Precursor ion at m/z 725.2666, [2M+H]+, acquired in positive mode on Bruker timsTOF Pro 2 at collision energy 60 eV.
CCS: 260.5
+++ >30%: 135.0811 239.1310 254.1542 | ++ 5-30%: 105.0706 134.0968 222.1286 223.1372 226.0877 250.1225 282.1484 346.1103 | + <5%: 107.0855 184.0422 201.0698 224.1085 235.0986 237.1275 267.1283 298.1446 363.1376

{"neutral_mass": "362.1300", "formula": "C18H22N2O4S", "fragments": "254.1542 C17H20NO+; 250.1225 C17H16NO+; 237.1275 C17H17O+; 222.1286 C16H16N+; 135.0811 C9H11O+; 134.0968 C9H12N+; 105.0706 C8H9+", "smiles": "COc1ccc(C)cc1CC(=O)Nc1cc(S(N)(=O)=O)cc(C)c1C"}
